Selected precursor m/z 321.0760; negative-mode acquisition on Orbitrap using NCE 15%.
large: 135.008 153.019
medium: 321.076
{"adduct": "[M-H]-", "candidate_formulas": "C10H20ClFO8 (+0.6 ppm), C14H14F4O4 (+1.4 ppm), C10H19ClF3N2O2P (+2.5 ppm), C19H14O5 (-2.6 ppm), C17H13F3O3 (+5.0 ppm); 43 CHNOPSFCl formulas within 5 ppm", "formula": "C19H14O5", "fragments": "153.019 C7H5O4-; 135.008 C7H3O3-", "groups": "ester; ketone; phenol; benzene ring", "smiles": "O=C(COC(=O)c1ccc(O)cc1O)c1ccc2ccccc2c1"}
